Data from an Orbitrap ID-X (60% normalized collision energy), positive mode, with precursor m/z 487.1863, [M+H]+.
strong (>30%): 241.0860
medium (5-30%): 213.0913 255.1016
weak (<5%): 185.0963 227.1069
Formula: C28H26N2O6. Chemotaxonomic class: Coumarins and derivatives. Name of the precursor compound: EiM07-28450. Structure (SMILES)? c1(CC(NC(=O)CCc2c(C)c3cc4c(C)c(C)oc4cc3oc2=O)C(=O)O)c[nH]c2ccccc12.
